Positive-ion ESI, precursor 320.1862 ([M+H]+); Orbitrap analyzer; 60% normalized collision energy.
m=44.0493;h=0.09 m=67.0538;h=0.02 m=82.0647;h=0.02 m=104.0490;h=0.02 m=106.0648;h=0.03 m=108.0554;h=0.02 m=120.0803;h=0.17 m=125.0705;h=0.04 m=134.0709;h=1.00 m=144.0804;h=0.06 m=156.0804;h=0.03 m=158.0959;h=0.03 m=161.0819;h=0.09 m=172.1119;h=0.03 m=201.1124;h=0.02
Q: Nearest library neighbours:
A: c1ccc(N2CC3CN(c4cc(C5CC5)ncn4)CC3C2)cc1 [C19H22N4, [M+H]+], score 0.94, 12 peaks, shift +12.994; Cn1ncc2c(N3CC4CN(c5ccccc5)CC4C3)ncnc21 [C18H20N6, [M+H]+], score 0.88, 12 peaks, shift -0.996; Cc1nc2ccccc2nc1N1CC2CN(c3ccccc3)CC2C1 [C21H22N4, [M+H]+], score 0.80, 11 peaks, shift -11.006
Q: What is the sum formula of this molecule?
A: C19H21N5
Q: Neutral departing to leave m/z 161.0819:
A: C11H13N
Q: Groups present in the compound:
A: benzene ring; pyridine; piperazine; pyrimidine
Q: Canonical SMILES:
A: N1(c2nccc3ccccc23)CCN(c2cc(C)nc(C)n2)CC1
